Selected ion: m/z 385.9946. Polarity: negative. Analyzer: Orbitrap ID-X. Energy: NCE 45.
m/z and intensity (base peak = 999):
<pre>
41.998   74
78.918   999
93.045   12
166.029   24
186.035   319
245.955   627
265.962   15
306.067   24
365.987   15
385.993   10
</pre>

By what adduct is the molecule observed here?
[M-H]-
Which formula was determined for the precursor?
C17H10BrFN3O2-
Do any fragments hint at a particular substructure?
78.918 = bromide; 41.998 = cyanate
Give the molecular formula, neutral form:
C17H11BrFN3O2
From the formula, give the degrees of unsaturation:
13
Chemical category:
Organooxygen compounds / Carbonyl compounds
Substructures:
amide; ketone; benzene ring; pyridine; aryl fluoride; aryl bromide
Name:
ERK5-IN-2
Molecular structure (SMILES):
c1(F)cccc(Br)c1C(=O)c1c[nH]c(C(=O)Nc2cccnc2)c1
